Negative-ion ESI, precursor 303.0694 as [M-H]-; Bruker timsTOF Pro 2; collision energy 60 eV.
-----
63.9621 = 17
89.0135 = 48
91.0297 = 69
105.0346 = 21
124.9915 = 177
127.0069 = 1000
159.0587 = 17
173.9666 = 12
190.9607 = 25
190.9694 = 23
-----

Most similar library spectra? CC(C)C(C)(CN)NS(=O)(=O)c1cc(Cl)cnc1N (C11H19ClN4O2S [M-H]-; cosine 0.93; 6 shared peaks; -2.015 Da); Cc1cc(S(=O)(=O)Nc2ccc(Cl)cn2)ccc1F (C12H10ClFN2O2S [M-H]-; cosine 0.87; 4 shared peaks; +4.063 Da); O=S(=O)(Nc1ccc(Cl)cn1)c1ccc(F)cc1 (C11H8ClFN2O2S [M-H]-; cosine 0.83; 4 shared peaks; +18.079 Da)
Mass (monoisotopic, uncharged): 304.0761
Formula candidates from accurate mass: C11H17ClN4O2S (+2.0 ppm), C17H9FN4O (+2.1 ppm), C10H6F2N10 (+7.2 ppm); 62 CHNOPSFCl formulas within 10 ppm
Chemical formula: C11H17ClN4O2S
Main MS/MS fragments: 127.0069 C5H4ClN2-; 124.9915 C5H2ClN2-; 91.0297 C5H3N2-; 89.0135 C5HN2-
What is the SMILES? Nc1ncc(Cl)cc1S(=O)(=O)NCC1CCCCN1
Compound: 2-amino-5-chloro-N-[(piperidin-2-yl)methyl]pyridine-3-sulfonamide
